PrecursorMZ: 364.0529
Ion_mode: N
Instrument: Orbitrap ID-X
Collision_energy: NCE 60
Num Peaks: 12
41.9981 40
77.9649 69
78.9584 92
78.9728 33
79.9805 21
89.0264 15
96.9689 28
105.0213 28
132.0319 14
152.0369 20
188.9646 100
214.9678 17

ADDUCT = [M-H]-
FORMULA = C16H16ClN3O3S
CLASS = Benzene and substituted derivatives / Benzenesulfonamides
SMILES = CC1Cc2ccccc2N1NC(=O)c1ccc(Cl)c(S(N)(=O)=O)c1
NAME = Indapamide
